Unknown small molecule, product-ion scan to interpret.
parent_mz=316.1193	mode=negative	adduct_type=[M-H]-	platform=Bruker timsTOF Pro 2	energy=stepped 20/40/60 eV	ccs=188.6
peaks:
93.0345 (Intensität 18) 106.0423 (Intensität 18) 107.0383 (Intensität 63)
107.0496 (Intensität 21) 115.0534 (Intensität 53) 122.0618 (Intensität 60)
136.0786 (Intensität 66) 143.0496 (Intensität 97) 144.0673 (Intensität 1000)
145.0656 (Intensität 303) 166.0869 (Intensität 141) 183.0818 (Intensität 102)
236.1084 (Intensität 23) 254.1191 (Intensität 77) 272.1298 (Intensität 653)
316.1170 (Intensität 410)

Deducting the [M-H]- adduct from the precursor gives 316.1193 + 1.0073 = 317.1266 Da.
Accurate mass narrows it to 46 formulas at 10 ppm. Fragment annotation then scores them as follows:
C17H19NO5 +0.8 ppm, 98%
C10H19N7O3S -1.4 ppm, 98%
C11H20N5O4P +4.1 ppm, 98%
C10H16FN7O4 +5.7 ppm, 98%
Parsimony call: C17H19NO5 (+0.8 ppm, RDBE 9) beats C10H19N7O3S, which covers the fragments equally but needs more heteroatom kinds.
The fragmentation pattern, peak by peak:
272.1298 C16H18NO3-, loss of carbon dioxide (CO2)
254.1191 C16H16NO2-, loss of CH2O3
166.0869 C9H12NO2-, loss of C8H6O3
145.0656 C10H9O-, loss of C7H9NO4
144.0673 C6H10NO3-, loss of C11H8O2
143.0496 C10H7O-, loss of C7H11NO4
136.0786 C8H10NO-, loss of C9H8O4
Assign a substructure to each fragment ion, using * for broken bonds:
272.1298 *CC1CN(C(=O)C(C)c2cc3ccccc3o2)CCO1
145.0656 *C(C)c1cc2ccccc2o1
144.0673 *N1CCOC(CC(=O)O)C1
143.0496 *C(C)c1cc2ccccc2o1
The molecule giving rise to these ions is CC(C(=O)N1CCOC(CC(=O)O)C1)c1cc2ccccc2o1 (C17H19NO5).
